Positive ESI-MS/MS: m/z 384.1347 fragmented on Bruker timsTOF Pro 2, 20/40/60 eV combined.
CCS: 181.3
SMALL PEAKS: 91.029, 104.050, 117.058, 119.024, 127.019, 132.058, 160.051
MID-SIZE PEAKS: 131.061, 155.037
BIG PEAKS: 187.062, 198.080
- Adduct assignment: [M+H]+
- Exact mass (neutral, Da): 383.1261
- Peak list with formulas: 198.080 C9H13ClN3+, 187.062 C9H7N4O+, 155.037 C7H8ClN2+, 131.061 C8H7N2+, 119.024 C6H3N2O+, 117.058 C8H7N+, 104.050 C7H6N+
- Fragment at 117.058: C8H7N+
- Identify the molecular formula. C18H18ClN7O
- What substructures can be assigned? aniline nitrogen, urea, pyridine, piperazine, pyrazole, aryl chloride
- Report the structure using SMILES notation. n1cccc(NC(=O)N2CCN(c3ccncc3Cl)CC2)c1-n1cccn1
- Identified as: 4-(3-chloropyridin-4-yl)-N-[2-(1H-pyrazol-1-yl)pyridin-3-yl]piperazine-1-carboxamide
